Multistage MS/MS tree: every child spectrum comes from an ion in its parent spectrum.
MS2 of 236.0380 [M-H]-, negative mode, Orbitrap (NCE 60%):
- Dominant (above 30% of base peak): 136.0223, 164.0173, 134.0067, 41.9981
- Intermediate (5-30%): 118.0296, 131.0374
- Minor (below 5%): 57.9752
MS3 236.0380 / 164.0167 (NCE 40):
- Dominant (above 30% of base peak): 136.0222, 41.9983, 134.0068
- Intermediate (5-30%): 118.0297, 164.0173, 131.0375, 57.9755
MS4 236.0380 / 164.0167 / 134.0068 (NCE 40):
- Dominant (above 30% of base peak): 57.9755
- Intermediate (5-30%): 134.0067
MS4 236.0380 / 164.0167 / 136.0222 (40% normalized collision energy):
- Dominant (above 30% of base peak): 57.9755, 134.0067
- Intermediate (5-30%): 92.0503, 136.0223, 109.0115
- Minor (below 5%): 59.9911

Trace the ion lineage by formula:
C11H10NO3S-, minus C3H4O2 gives C8H6NOS-, minus CH2O gives C7H4NS-
C11H10NO3S-, minus C3H4O2 gives C8H6NOS-, minus CO gives C7H6NS-
1. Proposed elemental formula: C11H11NO3S
2. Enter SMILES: C(=O)(O)CCN1C(=O)CSc2ccccc21
